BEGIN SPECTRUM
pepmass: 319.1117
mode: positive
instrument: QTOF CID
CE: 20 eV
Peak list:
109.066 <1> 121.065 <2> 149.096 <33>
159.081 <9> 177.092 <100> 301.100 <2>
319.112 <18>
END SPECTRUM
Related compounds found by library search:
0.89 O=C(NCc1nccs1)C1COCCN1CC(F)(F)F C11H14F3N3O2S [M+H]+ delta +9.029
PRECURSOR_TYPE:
[M+H]+
What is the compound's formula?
C16H18N2O3S
Which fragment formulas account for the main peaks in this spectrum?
177.092 C11H13O2+, 159.081 C11H11O+, 149.096 C10H13O+
Report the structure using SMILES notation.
COc1ccc(C2(C(=O)NCc3nccs3)CC(O)C2)cc1
